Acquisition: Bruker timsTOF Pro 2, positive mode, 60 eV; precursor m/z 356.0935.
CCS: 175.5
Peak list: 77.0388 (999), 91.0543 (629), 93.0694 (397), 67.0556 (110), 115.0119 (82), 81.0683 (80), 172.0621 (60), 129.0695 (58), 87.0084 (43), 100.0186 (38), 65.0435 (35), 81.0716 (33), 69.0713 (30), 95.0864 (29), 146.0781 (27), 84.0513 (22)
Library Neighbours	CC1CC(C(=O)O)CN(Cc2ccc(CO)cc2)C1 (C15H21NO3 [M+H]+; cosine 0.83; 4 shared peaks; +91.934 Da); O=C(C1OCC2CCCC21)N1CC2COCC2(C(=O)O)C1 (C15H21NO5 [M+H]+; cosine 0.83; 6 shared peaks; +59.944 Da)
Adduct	[M+Na]+
Neutral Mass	333.1035
Formula	C17H19NO4S
Fragments	93.0694 C7H9+; 91.0543 C7H7+; 81.0716 C6H9+; 77.0388 C6H5+; 67.0556 C5H7+
Smiles	o1cccc1-c1nc(C(=O)OC2CC(OCC)C23CCC3)cs1
